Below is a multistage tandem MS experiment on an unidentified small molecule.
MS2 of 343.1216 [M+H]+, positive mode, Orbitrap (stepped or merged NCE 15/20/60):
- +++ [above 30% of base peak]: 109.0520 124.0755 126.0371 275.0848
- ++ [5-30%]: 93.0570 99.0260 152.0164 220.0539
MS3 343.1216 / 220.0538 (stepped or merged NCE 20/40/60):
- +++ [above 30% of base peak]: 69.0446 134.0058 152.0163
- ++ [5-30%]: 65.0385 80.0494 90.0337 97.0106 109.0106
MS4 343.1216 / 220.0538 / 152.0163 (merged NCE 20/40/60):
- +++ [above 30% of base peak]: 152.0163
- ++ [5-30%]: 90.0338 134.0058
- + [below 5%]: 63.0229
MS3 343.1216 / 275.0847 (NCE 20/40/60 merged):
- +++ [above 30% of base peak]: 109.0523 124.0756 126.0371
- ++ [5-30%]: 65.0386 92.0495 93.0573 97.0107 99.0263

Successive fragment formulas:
C17H19N4O2S+, minus C7H9NO gives C10H10N3OS+, minus C3H4N2 gives C7H6NOS+
C17H19N4O2S+, minus C3H4N2 gives C14H15N2O2S+
{"formula": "C17H18N4O2S", "smiles": "COc1ccccc1NC(=O)NCC(c1cccs1)n1cccn1"}
